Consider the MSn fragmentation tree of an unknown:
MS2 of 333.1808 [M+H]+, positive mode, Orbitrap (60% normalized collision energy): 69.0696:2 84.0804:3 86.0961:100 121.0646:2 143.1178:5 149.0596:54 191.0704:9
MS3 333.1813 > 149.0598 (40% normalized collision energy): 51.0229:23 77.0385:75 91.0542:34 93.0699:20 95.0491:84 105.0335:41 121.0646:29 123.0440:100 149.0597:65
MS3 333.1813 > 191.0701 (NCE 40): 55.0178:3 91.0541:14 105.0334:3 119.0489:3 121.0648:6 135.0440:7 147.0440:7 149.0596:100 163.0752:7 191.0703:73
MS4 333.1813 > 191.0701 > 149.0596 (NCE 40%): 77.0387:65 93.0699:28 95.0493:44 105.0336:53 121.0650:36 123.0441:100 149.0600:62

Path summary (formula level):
C18H25N2O4+ -(C9H16N2O2)-> C9H9O2+
C18H25N2O4+ -(C7H14N2O)-> C11H11O3+ -(C2H2O)-> C9H9O2+
Formula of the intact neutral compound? C18H24N2O4. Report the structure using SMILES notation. O=C(CCc1ccc2c(c1)OCCO2)NCC(=O)N1CCCCC1.
